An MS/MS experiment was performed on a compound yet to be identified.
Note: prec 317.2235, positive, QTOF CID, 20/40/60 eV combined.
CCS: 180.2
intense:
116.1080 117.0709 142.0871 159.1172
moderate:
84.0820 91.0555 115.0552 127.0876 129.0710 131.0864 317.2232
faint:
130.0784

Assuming [M+H]+, subtracting the adduct gives 317.2235 - 1.0073 = 316.2162 Da for the neutral.
13 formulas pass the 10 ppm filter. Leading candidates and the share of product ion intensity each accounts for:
C16H29FN2O3 0.0 ppm, 28%
C19H28N2O2 +3.6 ppm, 67%
C14H26F2N6 -7.8 ppm, 33%
C12H25FN8O +8.5 ppm, 44%
C24H28 -9.1 ppm, 40%
Assigning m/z 142.0871 as C7H12NO2+ works for C19H28N2O2; the same peak has no subformula in C12H25FN8O.
Assigned: C19H28N2O2; ppm error +3.6; rings + double bonds 7.
Assigned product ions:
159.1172 C12H15+, loss of C7H14N2O2
142.0871 C7H12NO2+, loss of C12H17N
117.0709 C9H9+, loss of C10H20N2O2
116.1080 C6H14NO+, loss of C13H15NO
115.0552 C9H7+, loss of C10H22N2O2
91.0555 C7H7+, loss of C12H22N2O2; benzyl/tropylium
84.0820 C5H10N+, loss of C14H19NO2; tetrahydropyridinium (piperidine type)
Bond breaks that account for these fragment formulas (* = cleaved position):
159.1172 *C1CC(C(C)C)c2ccccc21
142.0871 *C(=O)N1CCC(OC)CC1
117.0709 *C1CC(*)c2ccccc21
116.1080 *N1CCC(OC)CC1
Best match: rac-4-methoxy-N-[(1R,3R)-3-(propan-2-yl)-2,3-dihydro-1H-inden-1-yl]piperidine-1-carboxamide (C19H28N2O2), SMILES COC1CCN(C(=O)NC2CC(C(C)C)c3ccccc32)CC1
